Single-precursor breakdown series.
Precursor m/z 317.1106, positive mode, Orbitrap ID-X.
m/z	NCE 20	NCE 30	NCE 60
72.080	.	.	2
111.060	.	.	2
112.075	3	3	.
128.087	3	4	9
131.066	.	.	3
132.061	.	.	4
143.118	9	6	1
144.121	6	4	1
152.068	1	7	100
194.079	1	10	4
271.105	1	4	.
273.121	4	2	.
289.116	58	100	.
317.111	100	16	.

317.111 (C14H16F3N2O3+) is most intense at low collision energy but is overtaken by 152.068 (C6H9F3N+) at high collision energy.
Anyone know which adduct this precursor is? [M+H]+
Give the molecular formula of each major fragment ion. 289.116 C13H16F3N2O2+, 152.068 C6H9F3N+
Candidate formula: C14H15F3N2O3
Predicted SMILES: CC1(C)C(C(F)(F)F)CCN1C(=O)c1ccnc(C(=O)O)c1
